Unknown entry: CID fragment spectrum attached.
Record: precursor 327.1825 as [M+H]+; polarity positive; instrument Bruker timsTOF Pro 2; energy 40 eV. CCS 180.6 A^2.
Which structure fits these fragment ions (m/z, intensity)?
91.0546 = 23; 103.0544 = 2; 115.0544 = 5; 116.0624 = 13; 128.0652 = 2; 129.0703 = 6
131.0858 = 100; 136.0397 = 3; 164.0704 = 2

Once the [M+H]+ adduct is accounted for, M = 327.1825 - 1.0073 = 326.1752 Da.
Searched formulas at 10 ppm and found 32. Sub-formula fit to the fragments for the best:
C15H23FN4O3 -0.6 ppm, 99%
C16H27N2O3P -2.2 ppm, 99%
C18H22N4O2 +2.9 ppm, 99%
C15H26N4O2S -7.4 ppm, 100%
C18H22N4O2 or C15H26N4O2S? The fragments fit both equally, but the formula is C18H22N4O2 (+2.9 ppm, RDBE 10).
Fragment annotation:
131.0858 C10H11+, loss of C8H12N4O2
129.0703 C10H9+, loss of C8H14N4O2
116.0624 C9H8+, loss of C9H15N4O2
115.0544 C9H7+, loss of C9H16N4O2
91.0546 C7H7+, loss of C11H16N4O2; benzyl/tropylium
Structural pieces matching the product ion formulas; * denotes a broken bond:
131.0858 *Cc1ccc(C2CC2)cc1
129.0703 *Cc1ccc(C2CC2)cc1
116.0624 *c1ccc(C2CC2)cc1
115.0544 *c1ccc(C2CC2)cc1
Correct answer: O=C(O)C1CC(NCc2ccc(C3CC3)cc2)C(n2ccnn2)C1 with formula C18H22N4O2
